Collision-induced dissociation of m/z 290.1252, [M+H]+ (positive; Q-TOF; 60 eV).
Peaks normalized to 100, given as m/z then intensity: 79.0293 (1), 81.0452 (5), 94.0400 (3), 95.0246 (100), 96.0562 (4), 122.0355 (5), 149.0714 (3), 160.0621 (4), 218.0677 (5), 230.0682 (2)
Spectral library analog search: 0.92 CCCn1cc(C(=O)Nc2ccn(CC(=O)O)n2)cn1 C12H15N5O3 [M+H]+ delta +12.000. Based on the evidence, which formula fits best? C13H15N5O3. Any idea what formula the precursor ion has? C13H16N5O3+. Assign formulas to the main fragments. 218.0677 C9H8N5O2+; 160.0621 C7H6N5+; 149.0714 C8H9N2O+; 122.0355 C5H4N3O+; 96.0562 C4H6N3+; 95.0246 C4H3N2O+; 81.0452 C4H5N2+. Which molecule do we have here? 2-{3-[1-(cyclopropylmethyl)-1H-pyrazole-4-amido]-1H-pyrazol-1-yl}acetic acid. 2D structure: O=C(O)Cn1ccc(NC(=O)c2cnn(CC3CC3)c2)n1.
